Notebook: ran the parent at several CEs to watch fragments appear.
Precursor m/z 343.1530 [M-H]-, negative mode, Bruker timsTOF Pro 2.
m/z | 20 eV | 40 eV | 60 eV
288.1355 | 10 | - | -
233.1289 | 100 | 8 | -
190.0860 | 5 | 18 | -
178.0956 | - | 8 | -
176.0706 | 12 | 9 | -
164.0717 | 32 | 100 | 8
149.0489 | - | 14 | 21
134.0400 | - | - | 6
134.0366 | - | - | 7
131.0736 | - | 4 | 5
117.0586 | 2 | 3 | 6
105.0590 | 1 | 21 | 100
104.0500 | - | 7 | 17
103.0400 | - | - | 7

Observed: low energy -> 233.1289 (C13H17N2O2-) base peak; high energy -> 105.0590 (C7H7N-) base peak.
fragments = 233.1289 C13H17N2O2-, 190.0860 C11H12NO2-, 176.0706 C10H10NO2-, 164.0717 C9H10NO2-, 149.0489 C6H5N4O-, 105.0590 C7H7N-
formula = C16H20N6O3
smiles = C1CN(c2ccc(C(=O)OC)cc2)CC(C)N1C(=O)Cn1cnnn1
